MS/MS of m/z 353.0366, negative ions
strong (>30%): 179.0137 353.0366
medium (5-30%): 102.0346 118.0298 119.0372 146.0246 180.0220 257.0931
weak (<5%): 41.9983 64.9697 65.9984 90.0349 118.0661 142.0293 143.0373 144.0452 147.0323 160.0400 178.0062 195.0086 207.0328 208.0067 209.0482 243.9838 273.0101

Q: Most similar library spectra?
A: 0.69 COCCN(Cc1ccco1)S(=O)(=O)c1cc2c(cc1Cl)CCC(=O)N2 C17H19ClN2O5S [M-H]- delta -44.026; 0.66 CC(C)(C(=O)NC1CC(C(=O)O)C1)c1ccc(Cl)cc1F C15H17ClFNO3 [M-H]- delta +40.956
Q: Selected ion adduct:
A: [M-H]-
Q: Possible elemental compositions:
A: C14H17Cl2FO5 (+0.5 ppm), C15H15ClN2O4S (-0.6 ppm), C12H10N4O9 (-2.5 ppm), C8H21Cl2N4O3PS (-2.9 ppm), C11H13F6O4P (-4.8 ppm); 76 CHNOPSFCl formulas within 5 ppm
Q: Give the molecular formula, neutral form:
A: C15H15ClN2O4S
Q: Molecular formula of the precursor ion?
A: C15H14ClN2O4S-
Q: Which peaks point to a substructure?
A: 41.9983 = cyanate
Q: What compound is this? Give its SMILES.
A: CN(Cc1ccco1)S(=O)(=O)c1cc2c(cc1Cl)CCC(=O)N2
Q: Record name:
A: 6-chloro-N-[(furan-2-yl)methyl]-N-methyl-2-oxo-1,2,3,4-tetrahydroquinoline-7-sulfonamide
Q: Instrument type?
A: Orbitrap ID-X, MSn scans merged into one pseudo-MS2
Q: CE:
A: NCE 20/40/45/60 merged
